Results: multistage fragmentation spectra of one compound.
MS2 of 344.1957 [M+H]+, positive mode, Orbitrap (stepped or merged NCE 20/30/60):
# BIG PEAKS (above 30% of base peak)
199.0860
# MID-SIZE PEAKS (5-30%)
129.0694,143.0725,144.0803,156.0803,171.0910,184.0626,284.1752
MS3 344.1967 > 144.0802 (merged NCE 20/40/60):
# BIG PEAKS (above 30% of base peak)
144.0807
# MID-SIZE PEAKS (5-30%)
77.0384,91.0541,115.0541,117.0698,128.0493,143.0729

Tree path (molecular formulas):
C19H26N3O3+ -(C9H16N2O3)-> C10H10N+
{"formula": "C19H25N3O3", "class": "Organic acids and derivatives > Carboxylic acids and derivatives", "smiles": "COC(=O)C(CC(C)C)NC(=O)N1CCc2c([nH]c3ccccc23)C1"}
